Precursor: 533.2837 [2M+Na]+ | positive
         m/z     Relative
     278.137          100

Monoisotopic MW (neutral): 255.1471
Formula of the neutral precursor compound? C13H21NO4
Any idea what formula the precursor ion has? C26H42N2NaO8+
Which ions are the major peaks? 278.137 C13H21NNaO4+
Unsaturation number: 4
Which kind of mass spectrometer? Bruker timsTOF Pro 2
Which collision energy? 20/40/60 eV combined
Collision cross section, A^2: 225.8
